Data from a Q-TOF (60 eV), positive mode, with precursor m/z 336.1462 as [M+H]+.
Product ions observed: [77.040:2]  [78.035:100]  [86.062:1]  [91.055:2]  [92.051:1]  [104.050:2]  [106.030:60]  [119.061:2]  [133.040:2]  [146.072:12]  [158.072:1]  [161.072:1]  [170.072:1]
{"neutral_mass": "335.1382", "precursor_ion": "C18H18N5O2+", "fragments": "146.072 C8H8N3+; 106.030 C6H4NO+; 78.035 C5H4N+", "diagnostic_ions": "77.040 = phenyl", "formula": "C18H17N5O2", "rdbe": "13", "groups": "amide, benzene ring, pyridine, morpholine", "smiles": "c1(-n2ncnc2C2COCCN2C(=O)c2cccnc2)ccccc1", "name": "3-(1-phenyl-1H-1,2,4-triazol-5-yl)-4-(pyridine-3-carbonyl)morpholine"}
